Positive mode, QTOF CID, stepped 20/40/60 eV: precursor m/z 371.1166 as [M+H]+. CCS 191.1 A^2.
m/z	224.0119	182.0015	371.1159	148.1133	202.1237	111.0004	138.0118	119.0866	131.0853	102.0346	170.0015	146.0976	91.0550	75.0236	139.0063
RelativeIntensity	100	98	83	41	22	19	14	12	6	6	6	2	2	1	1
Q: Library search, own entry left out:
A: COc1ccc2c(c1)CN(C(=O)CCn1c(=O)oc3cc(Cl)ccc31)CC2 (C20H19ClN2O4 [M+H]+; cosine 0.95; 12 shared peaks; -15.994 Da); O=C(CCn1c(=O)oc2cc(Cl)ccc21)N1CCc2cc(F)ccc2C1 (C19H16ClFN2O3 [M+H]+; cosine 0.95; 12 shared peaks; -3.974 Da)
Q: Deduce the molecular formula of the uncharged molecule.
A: C20H19ClN2O3
Q: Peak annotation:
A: 224.0119 C10H7ClNO3+; 202.1237 C13H16NO+; 182.0015 C8H5ClNO2+; 148.1133 C10H14N+; 138.0118 C7H5ClN+; 131.0853 C10H11+; 119.0866 C9H11+; 102.0346 C7H4N+
Q: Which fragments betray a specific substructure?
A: 91.0550 = benzyl/tropylium
Q: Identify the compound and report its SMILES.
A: Cc1cccc2c1CCN(C(=O)CCn1c(=O)oc3cc(Cl)ccc31)C2
